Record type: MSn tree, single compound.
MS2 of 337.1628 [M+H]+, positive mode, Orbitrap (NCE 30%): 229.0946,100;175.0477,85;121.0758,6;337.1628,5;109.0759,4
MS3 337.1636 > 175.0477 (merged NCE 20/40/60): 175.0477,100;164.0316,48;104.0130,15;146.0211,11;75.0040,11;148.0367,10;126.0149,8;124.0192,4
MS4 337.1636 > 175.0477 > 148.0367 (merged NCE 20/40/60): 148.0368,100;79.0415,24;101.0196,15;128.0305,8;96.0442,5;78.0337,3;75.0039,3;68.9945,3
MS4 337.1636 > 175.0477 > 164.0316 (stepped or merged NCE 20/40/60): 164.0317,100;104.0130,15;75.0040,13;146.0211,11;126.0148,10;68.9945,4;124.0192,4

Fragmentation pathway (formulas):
C17H20F3N4+ -(C10H14N2)-> C7H6F3N2+ -(CHN)-> C6H5F3N+
FORMULA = C17H19F3N4
SMILES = CN(c1ccccn1)C1CCN(c2ccc(C(F)(F)F)cn2)CC1
